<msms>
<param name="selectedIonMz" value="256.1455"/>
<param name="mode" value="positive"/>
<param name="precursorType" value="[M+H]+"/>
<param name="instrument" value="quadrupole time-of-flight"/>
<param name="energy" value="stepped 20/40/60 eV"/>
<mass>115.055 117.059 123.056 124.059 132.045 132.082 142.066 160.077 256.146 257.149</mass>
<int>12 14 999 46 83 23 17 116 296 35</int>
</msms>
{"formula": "C15H17N3O", "groups": "amide; benzene ring; pyrazole", "smiles": "Cc1c(C(=O)N2CCCc3ccccc32)cnn1C"}
